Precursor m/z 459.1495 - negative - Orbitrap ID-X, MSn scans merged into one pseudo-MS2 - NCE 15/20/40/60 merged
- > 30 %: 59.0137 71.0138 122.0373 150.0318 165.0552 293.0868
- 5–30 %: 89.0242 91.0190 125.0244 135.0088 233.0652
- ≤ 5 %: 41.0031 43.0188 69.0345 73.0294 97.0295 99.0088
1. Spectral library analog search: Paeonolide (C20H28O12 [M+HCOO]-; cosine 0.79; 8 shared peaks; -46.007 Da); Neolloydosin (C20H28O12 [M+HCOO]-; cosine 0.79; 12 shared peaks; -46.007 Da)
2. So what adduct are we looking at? [M-H]-
3. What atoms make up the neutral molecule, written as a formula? C20H28O12
4. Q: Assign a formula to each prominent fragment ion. 293.0868 C11H17O9-; 233.0652 C9H13O7-; 165.0552 C9H9O3-; 150.0318 C8H6O3-; 122.0373 C7H6O2-; 89.0242 C3H5O3-; 71.0138 C3H3O2-; 59.0137 C2H3O2-
5. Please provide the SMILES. COc1ccc(C(C)=O)c(OC2OC(COC3OCC(O)(CO)C3O)C(O)C(O)C2O)c1
6. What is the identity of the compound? Apiopaeonoside
